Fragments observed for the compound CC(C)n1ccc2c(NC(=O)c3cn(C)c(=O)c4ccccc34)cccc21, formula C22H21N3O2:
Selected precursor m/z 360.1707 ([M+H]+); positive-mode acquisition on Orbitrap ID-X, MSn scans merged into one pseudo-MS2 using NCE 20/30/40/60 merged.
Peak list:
30-100%: 89.0385, 91.0542, 160.0757 [C10H10NO+], 186.0549 [C11H8NO2+] | 5-30%: 119.0491, 131.0491, 158.0600 [C10H8NO+], 360.1712 [C22H22N3O2+]
